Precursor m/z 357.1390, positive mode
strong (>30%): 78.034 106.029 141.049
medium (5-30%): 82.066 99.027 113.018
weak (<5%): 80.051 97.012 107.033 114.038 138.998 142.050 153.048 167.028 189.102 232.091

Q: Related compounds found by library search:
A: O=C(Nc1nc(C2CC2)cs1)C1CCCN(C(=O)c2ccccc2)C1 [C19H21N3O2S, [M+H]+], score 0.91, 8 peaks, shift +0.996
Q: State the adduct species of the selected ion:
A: [M+H]+
Q: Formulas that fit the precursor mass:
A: C15H18F6N2O (-1.7 ppm), C18H20N4O2S (+2.9 ppm), C13H18F2N8S (-7.3 ppm), C16H30Cl2O2S (-7.4 ppm); 84 CHNOPSFCl formulas within 10 ppm
Q: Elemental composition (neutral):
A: C18H20N4O2S
Q: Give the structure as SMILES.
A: O=C(Nc1nc(C2CC2)cs1)C1CCCN(C(=O)c2ccncc2)C1
Q: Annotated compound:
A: N-(4-cyclopropyl-1,3-thiazol-2-yl)-1-(pyridine-4-carbonyl)piperidine-3-carboxamide
Q: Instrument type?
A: Bruker timsTOF Pro 2
Q: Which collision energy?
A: 60 eV
Q: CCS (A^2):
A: 184.7
